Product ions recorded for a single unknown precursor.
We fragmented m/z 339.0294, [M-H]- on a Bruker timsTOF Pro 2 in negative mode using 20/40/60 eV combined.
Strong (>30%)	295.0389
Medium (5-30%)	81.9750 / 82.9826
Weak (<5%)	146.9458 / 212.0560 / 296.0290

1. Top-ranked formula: C11H14F2N2O4S2
2. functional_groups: carboxylic acid; sulfonamide; piperidine
3. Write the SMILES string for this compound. CC1CN(S(=O)(=O)c2csnc2C(=O)O)CC(C)C1(F)F
4. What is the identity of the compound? 4-[(4,4-difluoro-3,5-dimethylpiperidin-1-yl)sulfonyl]-1,2-thiazole-3-carboxylic acid
